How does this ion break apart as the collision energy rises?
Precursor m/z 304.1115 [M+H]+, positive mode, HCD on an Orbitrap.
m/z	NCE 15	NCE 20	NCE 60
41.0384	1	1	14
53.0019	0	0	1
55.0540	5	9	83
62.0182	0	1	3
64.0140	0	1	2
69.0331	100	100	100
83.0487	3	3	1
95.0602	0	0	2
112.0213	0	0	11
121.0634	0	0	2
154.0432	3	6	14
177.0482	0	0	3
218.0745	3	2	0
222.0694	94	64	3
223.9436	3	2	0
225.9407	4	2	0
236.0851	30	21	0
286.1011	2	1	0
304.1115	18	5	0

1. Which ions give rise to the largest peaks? 236.0851 C11H14N3OS+; 222.0694 C10H12N3OS+; 154.0432 C6H8N3S+; 112.0213 C5H6NS+; 69.0331 C4H5O+; 55.0540 C4H7+; 41.0384 C3H5+
2. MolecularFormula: C15H17N3O2S
3. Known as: N-[5-(5-CYCLOPROPYL-1,3,4-OXADIAZOL-2-YL)-2-METHYLTHIOPHEN-3-YL]CYCLOBUTANECARBOXAMIDE
4. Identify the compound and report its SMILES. Cc1sc(-c2nnc(C3CC3)o2)cc1NC(=O)C1CCC1
